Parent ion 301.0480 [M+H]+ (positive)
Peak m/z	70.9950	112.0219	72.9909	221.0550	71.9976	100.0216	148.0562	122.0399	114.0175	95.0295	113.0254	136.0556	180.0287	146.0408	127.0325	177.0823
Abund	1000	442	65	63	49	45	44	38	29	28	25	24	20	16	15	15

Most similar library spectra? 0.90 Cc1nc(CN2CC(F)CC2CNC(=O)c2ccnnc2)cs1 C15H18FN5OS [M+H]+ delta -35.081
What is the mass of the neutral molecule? 300.0402
Candidate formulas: C12H10F6S (-0.1 ppm), C12H13FN2O2S2 (+1.6 ppm), C7H14ClN4O5P (+5.6 ppm); 70 CHNOPSFCl formulas within 10 ppm
Identify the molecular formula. C12H13FN2O2S2
Q: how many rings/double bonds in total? 7
Which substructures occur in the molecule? aniline nitrogen; sulfonamide; benzene ring; thiazole; aryl fluoride
Give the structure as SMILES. Cc1nc(CN(c2ccc(F)cc2)S(C)(=O)=O)cs1
Which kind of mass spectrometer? Bruker timsTOF Pro 2
Energy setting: 60 eV
CCS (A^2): 161.8
